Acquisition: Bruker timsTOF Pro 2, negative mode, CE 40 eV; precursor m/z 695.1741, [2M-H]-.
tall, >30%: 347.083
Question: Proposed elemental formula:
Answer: C20H13FN2O3
